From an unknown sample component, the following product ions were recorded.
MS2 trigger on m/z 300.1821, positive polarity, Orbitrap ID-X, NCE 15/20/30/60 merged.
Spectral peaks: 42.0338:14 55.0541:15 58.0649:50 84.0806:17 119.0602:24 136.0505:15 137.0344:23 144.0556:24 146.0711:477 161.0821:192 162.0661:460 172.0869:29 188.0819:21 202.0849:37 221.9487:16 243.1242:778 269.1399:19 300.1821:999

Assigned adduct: [M+H]+. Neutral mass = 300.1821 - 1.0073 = 299.1748 Da.
Candidates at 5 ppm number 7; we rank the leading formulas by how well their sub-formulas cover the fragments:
C16H21N5O +0.7 ppm, 98%
C8H23ClFN9 -0.2 ppm, 43%
C16H29NS2 +2.3 ppm, 42%
C12H26FNO6 +1.4 ppm, 38%
C16H21N5O explains the most fragment signal, so it is taken as the formula (+0.7 ppm, 9 rings plus double bonds).
Assigned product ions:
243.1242 C13H15N4O+, loss of C3H7N
162.0661 C8H8N3O+, loss of C8H14N2
161.0821 C8H9N4+, loss of C8H13NO
146.0711 C8H8N3+, loss of C8H14N2O
58.0649 C3H8N+, loss of C13H14N4O
Explained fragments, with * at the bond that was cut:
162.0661 *Cc1nc(-c2ccc(*)nc2)no1
Pretty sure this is CN1CCN(c2ccc(-c3noc(CC4CC4)n3)cn2)CC1 - formula checks out as C16H21N5O.
